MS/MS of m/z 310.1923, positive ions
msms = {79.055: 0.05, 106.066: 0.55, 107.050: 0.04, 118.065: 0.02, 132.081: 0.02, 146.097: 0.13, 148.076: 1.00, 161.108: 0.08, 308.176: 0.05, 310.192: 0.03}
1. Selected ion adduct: [M+H]+
2. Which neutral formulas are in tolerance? C16H24FN3O2 (-0.7 ppm), C19H23N3O (+2.9 ppm), C11H27N5O3S (+5.1 ppm), C12H20FN9 (+7.9 ppm); 14 CHNOPSFCl formulas within 10 ppm
3. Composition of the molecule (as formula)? C19H23N3O
4. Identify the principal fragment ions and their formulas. 148.076 C9H10NO+; 146.097 C10H12N+; 106.066 C7H8N+
5. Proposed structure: CC(=O)Nc1cccc(CN2CCC(c3ccccn3)CC2)c1
6. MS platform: Bruker timsTOF Pro 2
7. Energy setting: 40 eV
8. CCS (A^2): 172.3
